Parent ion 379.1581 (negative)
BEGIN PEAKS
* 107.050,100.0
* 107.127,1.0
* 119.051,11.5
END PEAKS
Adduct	[M-H]-
Formula	C18H22F2N4O3
Fragments	119.051 C8H7O-, 107.050 C7H7O-
Smiles	Cc1noc(C2CCN(C(=O)NCCc3ccccc3OC(F)F)CC2)n1
Instrument	Bruker timsTOF Pro 2
Collision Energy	60 eV
Ccs	186.0
